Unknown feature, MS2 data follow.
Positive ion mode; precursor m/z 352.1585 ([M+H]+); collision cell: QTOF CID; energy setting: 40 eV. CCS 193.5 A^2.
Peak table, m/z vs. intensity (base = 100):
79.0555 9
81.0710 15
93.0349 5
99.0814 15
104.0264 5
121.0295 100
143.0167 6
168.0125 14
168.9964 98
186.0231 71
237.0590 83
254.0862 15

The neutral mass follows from [M+H]+ as 352.1585 - 1.0073 = 351.1512 Da.
Q: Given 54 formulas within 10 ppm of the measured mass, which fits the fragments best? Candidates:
C18H23ClFN3O -0.4 ppm, 97%
C16H19F2N5O2 +1.5 ppm, 81%
C18H25NO4S +2.3 ppm, 100%
C11H22FN7O3S +6.7 ppm, 100%
C9H24F3N7S2 +7.3 ppm, 82%
Tied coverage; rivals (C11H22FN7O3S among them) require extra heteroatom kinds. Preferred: C18H25NO4S, +2.3 ppm, RDBE 7.
Breaking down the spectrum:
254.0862 C12H16NO3S+, loss of C6H10O
237.0590 C12H13O3S+, loss of C6H13NO
186.0231 C7H8NO3S+, loss of C11H18O
168.9964 C7H5O3S+, loss of C11H21NO
168.0125 C7H6NO2S+, loss of C11H20O2
143.0167 C6H7O2S+, loss of C12H19NO2
99.0814 C6H11O+, loss of C12H15NO3S
81.0710 C6H9+, loss of C12H17NO4S
79.0555 C6H7+, loss of C12H19NO4S
Our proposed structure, O=C(NCC1(CCO)CC1)c1ccc(S(=O)(=O)C2CCCC2)cc1, matches the formula C18H25NO4S.
